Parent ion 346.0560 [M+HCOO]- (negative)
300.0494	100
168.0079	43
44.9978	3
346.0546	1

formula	C10H12ClN5O4
neutral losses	CH2O2 (formic acid from the adduct) to 300.0494
class	Nucleosides, nucleotides, and analogues / Purine nucleosides
np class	Carbohydrates / Nucleosides / Purine nucleos(t)ides
name	2-Chloroadenosine
smiles	OC1C(CO)OC(n2cnc3c(N)nc(Cl)nc32)C1O
instrument	Orbitrap ID-X
collision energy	15% (normalized)
